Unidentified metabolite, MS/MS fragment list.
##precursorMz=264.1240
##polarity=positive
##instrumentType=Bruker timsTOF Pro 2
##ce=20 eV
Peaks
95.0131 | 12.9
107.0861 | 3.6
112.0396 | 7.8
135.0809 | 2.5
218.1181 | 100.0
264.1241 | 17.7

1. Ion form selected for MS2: [M+H]+
2. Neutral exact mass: 263.1158
3. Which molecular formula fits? C14H17NO4
4. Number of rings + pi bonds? 7
5. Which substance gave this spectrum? 1-(furan-2-carbonyl)-octahydro-1H-indole-2-carboxylic acid
6. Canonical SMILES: O=C(O)C1CC2CCCCC2N1C(=O)c1ccco1
